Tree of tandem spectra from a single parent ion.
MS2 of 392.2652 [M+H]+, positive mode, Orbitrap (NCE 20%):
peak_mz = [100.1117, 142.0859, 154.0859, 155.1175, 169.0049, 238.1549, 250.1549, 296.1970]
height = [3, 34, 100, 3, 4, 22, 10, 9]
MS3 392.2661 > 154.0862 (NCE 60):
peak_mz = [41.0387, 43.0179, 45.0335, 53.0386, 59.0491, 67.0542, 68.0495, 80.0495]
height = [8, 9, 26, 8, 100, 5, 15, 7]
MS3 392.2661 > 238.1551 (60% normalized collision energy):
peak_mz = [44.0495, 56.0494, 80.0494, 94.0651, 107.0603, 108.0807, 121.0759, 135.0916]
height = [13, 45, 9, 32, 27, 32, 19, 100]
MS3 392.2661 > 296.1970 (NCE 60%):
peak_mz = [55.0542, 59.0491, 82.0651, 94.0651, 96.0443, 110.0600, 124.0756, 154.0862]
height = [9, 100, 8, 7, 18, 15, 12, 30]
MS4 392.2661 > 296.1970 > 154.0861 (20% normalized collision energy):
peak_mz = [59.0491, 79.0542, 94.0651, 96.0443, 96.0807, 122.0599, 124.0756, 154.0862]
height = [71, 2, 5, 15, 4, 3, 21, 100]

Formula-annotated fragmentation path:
C20H34N5O3+ -(C12H22N4O)-> C8H12NO2+
C20H34N5O3+ -(C8H14N2O)-> C12H20N3O2+
C20H34N5O3+ -(C5H8N2)-> C15H26N3O3+ -(C7H14N2O)-> C8H12NO2+
Question: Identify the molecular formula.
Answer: C20H33N5O3
Question: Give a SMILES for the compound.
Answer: CCC1(C)CN(C(=O)NCC2CC(=O)N(CCOC)C2c2cnn(C)c2C)C1
